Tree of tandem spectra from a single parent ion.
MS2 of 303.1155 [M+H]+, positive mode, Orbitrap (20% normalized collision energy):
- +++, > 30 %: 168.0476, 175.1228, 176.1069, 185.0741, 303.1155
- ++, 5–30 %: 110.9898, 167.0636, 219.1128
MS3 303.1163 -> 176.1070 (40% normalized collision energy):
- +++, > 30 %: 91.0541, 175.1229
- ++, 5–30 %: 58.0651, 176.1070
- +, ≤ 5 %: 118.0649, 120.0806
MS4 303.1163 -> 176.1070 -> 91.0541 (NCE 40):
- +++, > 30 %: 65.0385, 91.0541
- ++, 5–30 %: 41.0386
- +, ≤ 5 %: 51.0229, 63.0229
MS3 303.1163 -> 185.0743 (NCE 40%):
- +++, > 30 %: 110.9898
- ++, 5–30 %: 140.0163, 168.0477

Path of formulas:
C16H19N2O2S+ -(C5H5NOS)-> C11H14NO+ -(C4H7NO)-> C7H7+
C16H19N2O2S+ -(C8H6O)-> C8H13N2OS+
FORMULA: C16H18N2O2S
SMILES: O=C(Cc1ccccc1)NCCCNC(=O)c1cccs1
